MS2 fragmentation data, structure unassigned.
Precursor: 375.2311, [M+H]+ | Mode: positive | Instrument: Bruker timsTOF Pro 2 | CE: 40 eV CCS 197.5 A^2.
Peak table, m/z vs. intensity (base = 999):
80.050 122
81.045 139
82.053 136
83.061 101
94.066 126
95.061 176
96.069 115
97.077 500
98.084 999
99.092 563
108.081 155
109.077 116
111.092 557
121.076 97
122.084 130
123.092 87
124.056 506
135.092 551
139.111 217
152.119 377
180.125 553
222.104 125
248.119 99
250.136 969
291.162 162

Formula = C19H27FN6O
Smiles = CC(C)(C)n1cc(CN2CCN(CC(=O)Nc3ccccc3F)CC2)nn1
